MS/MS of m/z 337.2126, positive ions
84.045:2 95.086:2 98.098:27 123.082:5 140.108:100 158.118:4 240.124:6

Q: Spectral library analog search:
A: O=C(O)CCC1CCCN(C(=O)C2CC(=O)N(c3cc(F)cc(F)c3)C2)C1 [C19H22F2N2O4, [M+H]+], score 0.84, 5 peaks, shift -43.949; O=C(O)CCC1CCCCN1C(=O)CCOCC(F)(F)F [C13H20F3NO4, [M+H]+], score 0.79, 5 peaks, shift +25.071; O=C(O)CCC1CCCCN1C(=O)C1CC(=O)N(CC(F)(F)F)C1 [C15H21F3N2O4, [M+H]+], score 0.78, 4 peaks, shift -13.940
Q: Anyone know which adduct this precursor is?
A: [M+H]+
Q: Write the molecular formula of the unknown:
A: C18H28N2O4
Q: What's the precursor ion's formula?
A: C18H29N2O4+
Q: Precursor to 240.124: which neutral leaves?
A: C6H11N
Q: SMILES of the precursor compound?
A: O=C(O)CCC1CCCCN1C(=O)C1CC(=O)N(C2CCCC2)C1
Q: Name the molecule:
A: 3-[1-(1-cyclopentyl-5-oxopyrrolidine-3-carbonyl)piperidin-2-yl]propanoic acid
Q: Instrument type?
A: Bruker timsTOF Pro 2
Q: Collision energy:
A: 40 eV
Q: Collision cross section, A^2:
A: 177.0
